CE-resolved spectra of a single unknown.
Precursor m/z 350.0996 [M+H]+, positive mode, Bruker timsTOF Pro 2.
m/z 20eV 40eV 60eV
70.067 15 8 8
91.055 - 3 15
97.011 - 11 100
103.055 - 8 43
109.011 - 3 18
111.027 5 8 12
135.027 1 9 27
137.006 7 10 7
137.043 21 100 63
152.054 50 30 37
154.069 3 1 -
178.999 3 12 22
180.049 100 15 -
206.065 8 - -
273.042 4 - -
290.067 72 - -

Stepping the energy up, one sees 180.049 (C9H10NOS+) lose its lead to 97.011 (C5H5S+).
FRAGMENTS	290.067 C15H16NOS2+, 180.049 C9H10NOS+, 152.054 C8H10NS+, 137.043 C8H9S+, 135.027 C8H7S+, 111.027 C6H7S+, 109.011 C6H5S+, 97.011 C5H5S+
FORMULA	C16H19N3O2S2
SMILES	NC(=O)NC(CC(=O)N1CCCC1c1cccs1)c1cccs1
